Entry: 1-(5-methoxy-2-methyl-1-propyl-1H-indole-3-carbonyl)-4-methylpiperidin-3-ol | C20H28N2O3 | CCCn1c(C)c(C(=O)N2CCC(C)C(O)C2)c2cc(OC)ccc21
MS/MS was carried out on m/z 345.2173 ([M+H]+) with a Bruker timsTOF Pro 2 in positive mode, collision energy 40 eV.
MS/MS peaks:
Low abundance (0-5%) at m/z 81.071 [C6H9+]; 142.087 [C7H12NO2+]; 173.048; 204.139 [C13H18NO+].
Less abundant (5-30%) at m/z 98.097 [C6H12N+]; 188.071 [C11H10NO2+].
Abundant (30-100%) at m/z 230.118 [C14H16NO2+].
Collision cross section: 184.1
